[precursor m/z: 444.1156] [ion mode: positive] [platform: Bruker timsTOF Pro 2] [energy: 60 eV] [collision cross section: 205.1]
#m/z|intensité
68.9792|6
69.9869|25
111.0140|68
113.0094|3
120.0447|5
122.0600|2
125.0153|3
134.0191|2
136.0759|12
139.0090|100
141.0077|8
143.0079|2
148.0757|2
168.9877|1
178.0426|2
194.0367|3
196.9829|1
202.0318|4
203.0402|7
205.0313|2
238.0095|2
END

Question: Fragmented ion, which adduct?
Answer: [M+H]+
Question: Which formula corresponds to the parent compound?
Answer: C22H22ClN3O3S
Question: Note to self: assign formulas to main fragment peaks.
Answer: 136.0759 C8H10NO+; 120.0447 C7H6NO+; 111.0140 C5H5NS+
Question: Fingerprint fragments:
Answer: 125.0153 = chlorobenzyl
Question: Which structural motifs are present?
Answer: amide, phenol, aniline nitrogen, benzene ring, piperazine, thiazole, aryl chloride
Question: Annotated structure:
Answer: Cc1nc(COc2ccc(Cl)cc2)sc1C(=O)N1CCN(c2ccc(O)cc2)CC1
